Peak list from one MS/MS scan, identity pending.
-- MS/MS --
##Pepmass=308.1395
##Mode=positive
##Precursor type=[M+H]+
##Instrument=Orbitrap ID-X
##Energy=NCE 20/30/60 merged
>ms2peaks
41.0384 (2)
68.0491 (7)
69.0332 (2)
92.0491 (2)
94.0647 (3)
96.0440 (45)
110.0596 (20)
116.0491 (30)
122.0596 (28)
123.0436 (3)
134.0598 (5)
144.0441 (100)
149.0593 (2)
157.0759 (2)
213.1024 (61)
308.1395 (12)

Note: [M+H]+ assumed; M = 308.1395 - 1.0073 = 307.1322 Da.
Mass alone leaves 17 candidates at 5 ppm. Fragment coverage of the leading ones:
C18H17N3O2 +0.5 ppm, 100%
C8H15F2N9O2 +1.8 ppm, 90%
C15H18FN3O3 -3.2 ppm, 100%
C16H22NO3P -4.9 ppm, 80%
Equal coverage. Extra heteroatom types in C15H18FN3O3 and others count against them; C18H17N3O2 stands (+0.5 ppm, RDBE 12).
How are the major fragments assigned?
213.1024 C13H13N2O+, loss of C5H5NO
144.0441 C9H6NO+, loss of C9H12N2O
122.0596 C7H8NO+, loss of C11H10N2O
116.0491 C8H6N+, loss of C10H12N2O2
110.0596 C6H8NO+, loss of C12H10N2O
96.0440 C5H6NO+, loss of C13H12N2O
68.0491 C4H6N+, loss of C14H12N2O2
What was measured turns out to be O=C(c1cc2ccccn2c1)N1CCC(Oc2ccncc2)C1, i.e. C18H17N3O2.
